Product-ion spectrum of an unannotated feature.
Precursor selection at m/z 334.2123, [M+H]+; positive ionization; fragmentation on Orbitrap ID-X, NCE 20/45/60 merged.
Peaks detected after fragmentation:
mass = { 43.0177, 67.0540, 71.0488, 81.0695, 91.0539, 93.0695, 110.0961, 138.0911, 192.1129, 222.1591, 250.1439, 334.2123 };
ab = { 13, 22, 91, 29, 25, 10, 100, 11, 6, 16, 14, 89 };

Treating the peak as [M+H]+ leaves a neutral of 334.2123 - 1.0073 = 333.2050 Da.
Note: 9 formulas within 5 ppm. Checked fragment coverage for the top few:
C18H27N3O3 -0.7 ppm, 100%
C13H28ClN7O +1.9 ppm, 86%
C12H28N7O2P +2.4 ppm, 94%
C11H27N9OS -2.7 ppm, 98%
C11H24FN9O2 +4.0 ppm, 94%
The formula C18H27N3O3 best accounts for the observed fragments, at -0.7 ppm and RDBE 7.
Assign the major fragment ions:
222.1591 C12H20N3O+, loss of C6H8O2
110.0961 C7H12N+, loss of C11H16N2O3
91.0539 C7H7+, loss of C11H21N3O3
81.0695 C6H9+, loss of C12H19N3O3
71.0488 C4H7O+, loss of C14H21N3O2
67.0540 C5H7+, loss of C13H21N3O3
43.0177 C2H3O+, loss of C16H25N3O2
Annotation: CC(C)c1noc(C23CCCC2CN(CC2(CC(=O)O)CC2)C3)n1, C18H27N3O3
